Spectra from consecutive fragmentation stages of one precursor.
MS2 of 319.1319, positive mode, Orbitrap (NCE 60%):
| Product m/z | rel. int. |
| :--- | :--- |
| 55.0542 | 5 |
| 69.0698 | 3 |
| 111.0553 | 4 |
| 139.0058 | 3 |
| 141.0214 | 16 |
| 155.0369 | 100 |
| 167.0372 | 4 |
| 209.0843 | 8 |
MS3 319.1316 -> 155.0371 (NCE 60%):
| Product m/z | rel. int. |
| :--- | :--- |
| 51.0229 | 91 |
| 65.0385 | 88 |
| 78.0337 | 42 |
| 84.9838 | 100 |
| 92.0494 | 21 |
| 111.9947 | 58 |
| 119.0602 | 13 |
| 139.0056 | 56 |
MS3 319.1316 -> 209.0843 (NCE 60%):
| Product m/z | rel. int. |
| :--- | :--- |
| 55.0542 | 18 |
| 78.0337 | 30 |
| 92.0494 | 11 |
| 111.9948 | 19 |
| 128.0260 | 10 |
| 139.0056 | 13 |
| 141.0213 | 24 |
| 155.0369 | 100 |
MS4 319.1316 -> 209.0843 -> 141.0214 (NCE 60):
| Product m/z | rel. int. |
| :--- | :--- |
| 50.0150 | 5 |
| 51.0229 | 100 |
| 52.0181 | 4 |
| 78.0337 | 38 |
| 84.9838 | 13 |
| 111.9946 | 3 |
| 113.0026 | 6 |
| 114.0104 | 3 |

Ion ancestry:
C16H20ClN4O+ -(C9H12N2O)-> C7H8ClN2+
C16H20ClN4O+ -(C5H6N2O)-> C11H14ClN2+ -(C5H8)-> C6H6ClN2+
Precursor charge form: [M+H]+. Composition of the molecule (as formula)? C16H19ClN4O. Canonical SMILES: Cc1cnc(OCC2CCCN(c3ccncc3Cl)C2)nc1.
